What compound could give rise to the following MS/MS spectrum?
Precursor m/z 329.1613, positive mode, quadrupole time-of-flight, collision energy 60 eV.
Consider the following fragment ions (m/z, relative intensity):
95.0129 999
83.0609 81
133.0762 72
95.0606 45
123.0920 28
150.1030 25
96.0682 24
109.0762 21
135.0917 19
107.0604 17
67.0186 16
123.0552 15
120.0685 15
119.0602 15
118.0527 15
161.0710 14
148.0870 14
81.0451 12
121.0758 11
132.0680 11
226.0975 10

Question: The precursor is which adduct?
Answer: [M+H]+
Question: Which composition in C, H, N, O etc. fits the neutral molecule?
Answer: C17H20N4O3
Question: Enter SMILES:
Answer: Cn1ccnc1C1C(NC(=O)c2ccoc2)CCC(=O)N1C1CC1
